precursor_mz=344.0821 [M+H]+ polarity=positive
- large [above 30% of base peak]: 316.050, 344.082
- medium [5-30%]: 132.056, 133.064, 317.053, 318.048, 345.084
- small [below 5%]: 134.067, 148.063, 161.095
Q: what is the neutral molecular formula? C15H13N5O3S. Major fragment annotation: 316.050 C13H10N5O3S+, 132.056 C7H6N3+. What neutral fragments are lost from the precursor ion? C2H4 (ethylene) to 316.050. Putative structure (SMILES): CCc1noc2ncc(S(=O)(=O)Nc3ccc4cn[nH]c4c3)cc12. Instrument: Bruker timsTOF Pro 2. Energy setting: 20 eV. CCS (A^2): 189.9.
